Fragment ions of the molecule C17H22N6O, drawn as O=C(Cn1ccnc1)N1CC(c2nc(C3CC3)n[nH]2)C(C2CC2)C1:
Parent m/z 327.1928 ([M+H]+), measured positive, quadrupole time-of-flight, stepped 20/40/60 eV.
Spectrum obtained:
327.1932 = 100 <C17H23N6O+> / 219.1610 = 27 <C12H19N4+> / 259.1557 = 17 <C14H19N4O+> / 109.0400 = 17 <C5H5N2O+> / 231.1607 = 11 <C13H19N4+>
122.0968 = 11 <C8H12N+> / 190.1342 = 11 <C11H16N3+> / 110.0718 = 10 <C5H8N3+> / 136.0873 = 7 <C7H10N3+> / 81.0453 = 6 <C4H5N2+>
189.1140 = 6 <C10H13N4+> / 94.0657 = 6 <C6H8N+> / 148.0872 = 4 <C8H10N3+> / 188.1185 = 4 <C11H14N3+> / 217.1447 = 3 <C12H17N4+>
160.0870 = 3 <C9H10N3+> / 201.1142 = 3 <C11H13N4+> / 108.0813 = 3 <C7H10N+> / 95.0610 = 3 / 80.0501 = 2 <C5H6N+>
